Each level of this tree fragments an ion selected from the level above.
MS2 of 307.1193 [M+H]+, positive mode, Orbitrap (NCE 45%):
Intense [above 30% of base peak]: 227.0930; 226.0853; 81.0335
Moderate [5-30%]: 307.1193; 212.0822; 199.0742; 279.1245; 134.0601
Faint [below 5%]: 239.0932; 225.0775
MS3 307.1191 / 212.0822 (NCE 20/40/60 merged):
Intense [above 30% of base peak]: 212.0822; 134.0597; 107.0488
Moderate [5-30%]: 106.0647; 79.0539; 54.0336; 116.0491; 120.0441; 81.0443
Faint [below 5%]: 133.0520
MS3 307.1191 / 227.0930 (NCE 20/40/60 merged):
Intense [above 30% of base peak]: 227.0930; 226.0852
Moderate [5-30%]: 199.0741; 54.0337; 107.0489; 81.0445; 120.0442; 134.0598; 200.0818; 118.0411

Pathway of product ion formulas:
C17H15N4O2+, minus C5H5NO gives C12H10N3O+
C17H15N4O2+, minus C5H4O gives C12H11N4O+
{"formula": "C17H14N4O2", "name": "IRAK inhibitor 2", "smiles": "o1cccc1CNc1ccc2ncc(-c3ccc(O)cc3)n2n1"}
